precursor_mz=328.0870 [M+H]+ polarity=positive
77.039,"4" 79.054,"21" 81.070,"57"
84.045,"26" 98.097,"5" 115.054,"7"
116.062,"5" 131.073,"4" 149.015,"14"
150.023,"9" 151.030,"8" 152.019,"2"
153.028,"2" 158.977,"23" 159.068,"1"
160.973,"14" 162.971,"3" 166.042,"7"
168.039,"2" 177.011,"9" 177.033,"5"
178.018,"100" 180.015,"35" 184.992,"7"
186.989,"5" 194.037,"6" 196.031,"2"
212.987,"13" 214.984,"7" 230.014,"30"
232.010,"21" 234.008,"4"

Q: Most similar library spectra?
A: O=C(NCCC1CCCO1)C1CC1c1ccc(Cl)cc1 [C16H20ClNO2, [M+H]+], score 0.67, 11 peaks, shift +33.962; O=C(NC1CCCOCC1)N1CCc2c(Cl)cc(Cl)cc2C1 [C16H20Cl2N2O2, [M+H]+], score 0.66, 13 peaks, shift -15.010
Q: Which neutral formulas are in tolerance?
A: C16H19Cl2NO2 (+1.3 ppm), C10H8F3N9O (-2.0 ppm), C11H13N5O7 (-5.4 ppm), C17H11F2N3O2 (-6.8 ppm), C12H19F2NO3S2 (+7.0 ppm); 73 CHNOPSFCl formulas within 10 ppm
Q: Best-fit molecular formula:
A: C16H19Cl2NO2
Q: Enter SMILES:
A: O=C(NC1CCC(O)CC1)C1CC1c1ccc(Cl)cc1Cl
Q: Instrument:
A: Bruker timsTOF Pro 2
Q: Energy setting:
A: 40 eV
Q: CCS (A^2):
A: 179.2
